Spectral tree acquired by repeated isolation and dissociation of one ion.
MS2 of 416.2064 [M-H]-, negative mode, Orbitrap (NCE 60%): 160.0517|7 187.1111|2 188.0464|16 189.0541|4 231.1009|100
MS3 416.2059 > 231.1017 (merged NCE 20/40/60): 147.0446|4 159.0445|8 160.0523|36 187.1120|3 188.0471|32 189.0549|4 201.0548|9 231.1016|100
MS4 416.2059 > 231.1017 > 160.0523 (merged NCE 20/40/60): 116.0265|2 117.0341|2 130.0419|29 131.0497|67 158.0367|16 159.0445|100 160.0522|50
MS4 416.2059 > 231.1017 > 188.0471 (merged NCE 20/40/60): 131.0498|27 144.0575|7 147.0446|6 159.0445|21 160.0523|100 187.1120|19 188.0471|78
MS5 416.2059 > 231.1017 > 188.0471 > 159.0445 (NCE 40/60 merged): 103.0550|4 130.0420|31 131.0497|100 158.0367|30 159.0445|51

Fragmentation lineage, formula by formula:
C23H30NO6- -(C9H15NO3)-> C14H15O3- -(C4H7O)-> C10H8O2-
C23H30NO6- -(C9H15NO3)-> C14H15O3- -(C3H7)-> C11H8O3- -(CHO)-> C10H7O2-
{"formula": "C23H31NO6", "smiles": "CCCCc1cc(=O)oc2c(C)c(OC(C)C(=O)NC(CC(C)C)C(=O)O)ccc12", "name": "EiM07-16987"}
